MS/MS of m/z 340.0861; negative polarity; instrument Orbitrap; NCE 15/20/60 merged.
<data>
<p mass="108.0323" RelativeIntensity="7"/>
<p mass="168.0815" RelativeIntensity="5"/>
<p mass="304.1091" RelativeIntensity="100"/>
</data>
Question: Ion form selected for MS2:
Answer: [M+Cl]-
Question: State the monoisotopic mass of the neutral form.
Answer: 305.1164
Question: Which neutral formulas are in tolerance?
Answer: C11H20F4NO2P (-0.3 ppm), C18H15N3O2 (+0.9 ppm), C10H16F5N3O2 (+1.4 ppm), C7H18ClF2N7O2 (-3.8 ppm); 19 CHNOPSFCl formulas within 5 ppm
Question: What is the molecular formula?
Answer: C18H15N3O2
Question: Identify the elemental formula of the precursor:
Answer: C18H15ClN3O2-
Question: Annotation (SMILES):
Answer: O=C(NN=Cc1ccoc1)c1cc(C2CC2)nc2ccccc12
